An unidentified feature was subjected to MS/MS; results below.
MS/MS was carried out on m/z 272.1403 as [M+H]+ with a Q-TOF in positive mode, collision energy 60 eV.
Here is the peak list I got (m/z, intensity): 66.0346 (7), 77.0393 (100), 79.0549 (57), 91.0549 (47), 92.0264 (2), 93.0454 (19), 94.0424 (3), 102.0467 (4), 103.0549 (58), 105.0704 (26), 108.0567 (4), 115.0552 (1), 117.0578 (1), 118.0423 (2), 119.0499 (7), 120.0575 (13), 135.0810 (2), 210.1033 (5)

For [M+H]+ the neutral molecule weighs 272.1403 - 1.0073 = 271.1330.
Accurate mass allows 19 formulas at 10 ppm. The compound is C15H17N3O2 (+3.5 ppm, 9 rings plus double bonds).
The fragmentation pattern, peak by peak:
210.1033 C13H12N3+, loss of C2H6O2
120.0575 C6H6N3+, loss of C9H12O2
119.0499 C8H7O+, loss of C7H11N3O
105.0704 C8H9+, loss of C7H9N3O2
103.0549 C8H7+, loss of C7H11N3O2
93.0454 C5H5N2+, loss of C10H13NO2
91.0549 C7H7+, loss of C8H11N3O2; benzyl/tropylium
79.0549 C6H7+, loss of C9H11N3O2
77.0393 C6H5+, loss of C9H13N3O2; phenyl
Conclusion: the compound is COc1cccc(CCNC(=O)c2cnc(C)cn2)c1, formula C15H17N3O2.
